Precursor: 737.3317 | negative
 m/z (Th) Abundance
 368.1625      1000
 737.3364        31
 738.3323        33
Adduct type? [2M-H]-
Neutral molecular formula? C20H23N3O4
Instrument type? Bruker timsTOF Pro 2
Energy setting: 20 eV
CCS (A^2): 261.6
